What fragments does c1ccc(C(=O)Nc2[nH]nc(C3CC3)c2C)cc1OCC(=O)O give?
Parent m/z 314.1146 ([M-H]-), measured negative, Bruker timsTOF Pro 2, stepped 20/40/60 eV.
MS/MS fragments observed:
93.0348	11 C6H5O-
162.0675	47 C8H8N3O-
256.1094	100 C14H14N3O2-
270.1241	5 C15H16N3O2-
314.1147	7 C16H16N3O4-
Collision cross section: 175.8
